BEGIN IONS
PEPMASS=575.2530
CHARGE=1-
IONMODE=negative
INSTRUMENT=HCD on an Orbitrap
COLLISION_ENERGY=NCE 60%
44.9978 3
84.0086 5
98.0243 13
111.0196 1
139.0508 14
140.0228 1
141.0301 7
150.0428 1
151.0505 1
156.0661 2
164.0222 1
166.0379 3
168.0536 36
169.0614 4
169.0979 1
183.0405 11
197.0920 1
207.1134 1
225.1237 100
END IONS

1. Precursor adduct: [M+HCOO]-
2. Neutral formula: C27H38N4O5S
3. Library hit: (S,R,S)-AHPC-Boc
4. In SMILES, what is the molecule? Cc1ncsc1-c1ccc(CNC(=O)C2CC(O)CN2C(=O)C(NC(=O)OC(C)(C)C)C(C)(C)C)cc1
